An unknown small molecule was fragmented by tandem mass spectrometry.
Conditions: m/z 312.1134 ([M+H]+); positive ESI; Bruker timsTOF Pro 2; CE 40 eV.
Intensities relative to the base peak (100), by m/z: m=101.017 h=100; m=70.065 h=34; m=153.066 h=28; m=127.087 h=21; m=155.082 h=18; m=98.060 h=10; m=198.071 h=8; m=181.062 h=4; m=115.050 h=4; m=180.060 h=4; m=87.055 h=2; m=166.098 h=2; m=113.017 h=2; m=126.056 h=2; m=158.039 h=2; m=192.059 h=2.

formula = C12H17N5O3S
smiles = CNC(=O)NCC(=O)N1CCCC1C(=O)Nc1nccs1
